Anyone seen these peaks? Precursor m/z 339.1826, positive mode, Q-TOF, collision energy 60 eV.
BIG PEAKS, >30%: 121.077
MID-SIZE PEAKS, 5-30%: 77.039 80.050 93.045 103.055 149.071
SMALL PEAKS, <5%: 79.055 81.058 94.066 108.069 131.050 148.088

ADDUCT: [M+H]+
FORMULA: C19H22N4O2
SMILES: Cc1nccc(CCC(=O)N2CCNC(=O)CC2c2ccccc2)n1
